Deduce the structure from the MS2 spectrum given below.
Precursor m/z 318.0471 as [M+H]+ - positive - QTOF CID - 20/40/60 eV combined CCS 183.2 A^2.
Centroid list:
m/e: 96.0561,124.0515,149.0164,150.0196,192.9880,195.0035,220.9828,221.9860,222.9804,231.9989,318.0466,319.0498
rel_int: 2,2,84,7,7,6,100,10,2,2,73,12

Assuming [M+H]+, subtracting the adduct gives 318.0471 - 1.0073 = 317.0398 Da for the neutral.
Formula: C15H12ClN3OS, +2.7 ppm, RDBE 11 (one of 71 candidates at 10 ppm).
Candidate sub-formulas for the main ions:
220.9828 C11H6ClOS+, loss of C4H7N3
195.0035 C10H8ClS+, loss of C5H5N3O
192.9880 C10H6ClS+, loss of C5H7N3O
Substructures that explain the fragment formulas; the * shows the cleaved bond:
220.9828 *C(=O)c1ccc(-c2ccc(Cl)cc2)s1
195.0035 *c1ccc(-c2ccc(Cl)cc2)s1
192.9880 *c1ccc(-c2ccc(Cl)cc2)s1
Confirmed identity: 5-(4-chlorophenyl)-N-(1-methyl-1H-pyrazol-4-yl)thiophene-2-carboxamide, C15H12ClN3OS, Cn1cc(NC(=O)c2ccc(-c3ccc(Cl)cc3)s2)cn1
